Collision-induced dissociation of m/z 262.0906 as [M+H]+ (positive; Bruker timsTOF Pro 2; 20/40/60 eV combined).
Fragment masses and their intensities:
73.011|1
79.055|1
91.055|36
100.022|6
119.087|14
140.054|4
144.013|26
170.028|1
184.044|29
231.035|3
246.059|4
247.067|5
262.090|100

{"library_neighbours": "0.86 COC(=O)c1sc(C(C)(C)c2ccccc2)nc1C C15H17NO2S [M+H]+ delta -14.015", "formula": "C14H15NO2S", "neutral_losses": "CH3 (a methyl radical) to 247.067; C6H6 (benzene) to 184.044", "groups": "carboxylic acid; benzene ring; thiazole", "smiles": "C(=O)(O)c1sc(C(C)(C)c2ccccc2)nc1C"}
